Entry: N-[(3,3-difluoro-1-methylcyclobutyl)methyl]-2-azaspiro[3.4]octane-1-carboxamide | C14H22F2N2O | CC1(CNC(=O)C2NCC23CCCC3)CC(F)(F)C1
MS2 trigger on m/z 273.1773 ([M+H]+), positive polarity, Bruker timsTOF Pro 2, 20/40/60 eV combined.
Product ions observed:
big peaks (over 30%) at m/z 95.086 [C7H11+]; 109.065 [C7H9O+]; 110.097 [C7H12N+]; 244.152 [C13H20F2NO+]; 273.178 [C14H23F2N2O+].
mid-size peaks (5 to 30%) at m/z 77.039; 79.055; 81.071 [C6H9+]; 93.070 [C7H9+]; 96.084; 99.061 [C6H8F+]; 138.092 [C8H12NO+]; 224.145 [C13H19FNO+].
small peaks (up to 5%) at m/z 67.055 [C5H7+]; 82.066 [C5H8N+]; 91.055 [C7H7+]; 94.067; 136.094 [C6H12F2N+]; 256.151 [C14H20F2NO+].
CCS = 166.5
